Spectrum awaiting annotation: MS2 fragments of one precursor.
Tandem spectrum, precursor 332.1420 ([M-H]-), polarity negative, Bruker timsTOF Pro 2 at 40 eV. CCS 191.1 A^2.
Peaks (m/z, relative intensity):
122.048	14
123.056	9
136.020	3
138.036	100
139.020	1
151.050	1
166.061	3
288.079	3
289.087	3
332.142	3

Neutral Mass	333.1489
Formula	C17H20FN3O3
Rdbe	9
Smiles	Cc1nc(C(=O)NCc2ccc(OC(C)C)c(F)c2)c(=O)[nH]c1C
